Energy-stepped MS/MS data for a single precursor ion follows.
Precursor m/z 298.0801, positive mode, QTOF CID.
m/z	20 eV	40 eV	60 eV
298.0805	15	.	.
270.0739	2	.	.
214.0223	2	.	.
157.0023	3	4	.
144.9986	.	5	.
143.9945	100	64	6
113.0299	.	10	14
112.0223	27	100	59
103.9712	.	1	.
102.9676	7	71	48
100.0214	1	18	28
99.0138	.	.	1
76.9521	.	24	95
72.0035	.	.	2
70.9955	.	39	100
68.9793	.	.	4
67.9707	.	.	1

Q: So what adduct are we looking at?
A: [M+H]+
Q: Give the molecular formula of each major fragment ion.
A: 143.9945 C5H6NS2+; 113.0299 C5H7NS+; 112.0223 C5H6NS+; 100.0214 C4H6NS+
Q: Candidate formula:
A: C11H15N5OS2
Q: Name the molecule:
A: 5-{[(2-methyl-1,3-thiazol-4-yl)methyl]sulfanyl}-1-(oxan-4-yl)-1H-1,2,3,4-tetrazole
Q: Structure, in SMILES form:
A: Cc1nc(CSc2nnnn2C2CCOCC2)cs1
